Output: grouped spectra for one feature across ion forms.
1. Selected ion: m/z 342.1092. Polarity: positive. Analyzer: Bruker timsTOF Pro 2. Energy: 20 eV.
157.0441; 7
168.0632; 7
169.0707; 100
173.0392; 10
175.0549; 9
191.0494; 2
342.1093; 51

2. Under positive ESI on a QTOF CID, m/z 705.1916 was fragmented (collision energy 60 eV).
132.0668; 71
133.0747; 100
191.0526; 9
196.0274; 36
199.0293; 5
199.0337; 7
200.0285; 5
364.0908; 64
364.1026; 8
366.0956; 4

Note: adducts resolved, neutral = 341.1019 from 342.1092 as [M+H]+, 341.1012 from 705.1916 as [2M+Na]+.
Question: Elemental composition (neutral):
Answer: C15H17F2N3O2S
Question: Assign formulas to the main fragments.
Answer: from the [M+H]+ precursor, 168.0632 C9H8F2N+
Question: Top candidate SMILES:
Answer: CCn1cc(S(=O)(=O)N2CCCc3cc(F)cc(F)c32)nc1C
Question: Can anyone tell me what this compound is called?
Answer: 1-[(1-ethyl-2-methyl-1H-imidazol-4-yl)sulfonyl]-6,8-difluoro-1,2,3,4-tetrahydroquinoline
